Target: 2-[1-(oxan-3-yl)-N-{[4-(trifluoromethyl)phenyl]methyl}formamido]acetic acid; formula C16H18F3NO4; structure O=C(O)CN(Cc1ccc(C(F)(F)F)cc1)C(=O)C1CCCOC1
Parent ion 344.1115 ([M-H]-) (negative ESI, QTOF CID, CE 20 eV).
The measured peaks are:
strong (>30%): 159.043 344.112
medium (5-30%): 140.071 214.049 232.060 280.115 282.111 300.122
weak (<5%): 183.043 243.100
